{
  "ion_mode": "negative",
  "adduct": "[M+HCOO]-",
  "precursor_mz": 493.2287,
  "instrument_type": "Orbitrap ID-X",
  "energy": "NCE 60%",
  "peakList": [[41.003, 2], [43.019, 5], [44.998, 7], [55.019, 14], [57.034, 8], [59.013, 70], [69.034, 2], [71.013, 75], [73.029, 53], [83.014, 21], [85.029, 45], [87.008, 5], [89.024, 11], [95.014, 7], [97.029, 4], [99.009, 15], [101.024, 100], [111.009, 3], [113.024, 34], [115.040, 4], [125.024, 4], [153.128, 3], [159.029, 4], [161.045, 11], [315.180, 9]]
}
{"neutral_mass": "448.2308", "precursor_ion": "C22H37O12-", "fragments": "101.024 C4H5O3-; 71.013 C3H3O2-; 59.013 C2H3O2-", "diagnostic_ions": "113.024 = hexuronic-acid or hexose ring fragment; 59.013 = acetate or sugar cross-ring ion", "formula": "C21H36O10", "rdbe": "4", "class": "Prenol lipids / Terpene glycosides", "groups": "alcohol, glycoside", "smiles": "CC1(C)C2CCC(COC3OC(COC4OCC(O)(CO)C4O)C(O)C(O)C3O)C1C2"}
